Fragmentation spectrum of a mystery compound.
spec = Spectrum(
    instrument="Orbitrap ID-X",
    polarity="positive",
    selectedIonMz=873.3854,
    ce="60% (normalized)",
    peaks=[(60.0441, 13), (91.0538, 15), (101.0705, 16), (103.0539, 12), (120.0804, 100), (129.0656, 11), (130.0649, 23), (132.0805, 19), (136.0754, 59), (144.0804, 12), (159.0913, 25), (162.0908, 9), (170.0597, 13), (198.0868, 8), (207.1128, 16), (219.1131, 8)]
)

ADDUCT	[M+H]+
NEUTRAL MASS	872.3817
FRAGMENTS	159.0913 C10H11N2+; 136.0754 C8H10NO+; 132.0805 C9H10N+; 130.0649 C9H8N+; 120.0804 C8H10N+; 101.0705 C4H9N2O+; 91.0538 C7H7+; 60.0441 C2H6NO+
FORMULA	C42H52N10O11
RDBE	22
GROUPS	amide, phenol, alcohol, primary amine, benzene ring, indole
SMILES	CC(NC(=O)CN)C(=O)NC(CO)C(=O)NC(Cc1ccccc1)C(=O)NC(Cc1ccc(O)cc1)C(=O)NC(CO)C(=O)NC(Cc1c[nH]c2ccccc12)C(=O)NCC(N)=O
NAME	Leucokinin VIII
